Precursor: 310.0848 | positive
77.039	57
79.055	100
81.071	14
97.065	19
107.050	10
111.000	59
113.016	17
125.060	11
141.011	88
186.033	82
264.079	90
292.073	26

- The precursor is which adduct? [M+H]+
- Anyone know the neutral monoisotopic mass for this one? 309.0768
- Top-ranked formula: C15H16ClNO4
- What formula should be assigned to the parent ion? C15H17ClNO4+
- What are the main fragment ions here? 292.073 C15H15ClNO3+, 264.079 C14H15ClNO2+, 141.011 C7H6ClO+, 113.016 C6H6Cl+, 111.000 C6H4Cl+, 97.065 C6H9O+, 79.055 C6H7+, 77.039 C6H5+
- Neutral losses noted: H2O (water) to 292.073, CH2O2 (formic acid (or H2O + CO)) to 264.079
- Any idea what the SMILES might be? O=C(COc1ccc(Cl)cc1)NC1CC(C(=O)O)C2CC12
- Which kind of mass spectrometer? Bruker timsTOF Pro 2
- CE: stepped 20/40/60 eV
- CCS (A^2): 175.1
